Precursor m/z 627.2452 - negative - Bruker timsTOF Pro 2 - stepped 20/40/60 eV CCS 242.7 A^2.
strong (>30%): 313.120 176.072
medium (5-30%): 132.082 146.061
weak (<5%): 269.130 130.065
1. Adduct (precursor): [2M-H]-
2. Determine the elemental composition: C17H18N2O4
3. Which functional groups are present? carboxylic acid, amide, benzene ring
4. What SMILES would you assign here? Cc1noc(C)c1CC(=O)N1CC(CC(=O)O)c2ccccc21
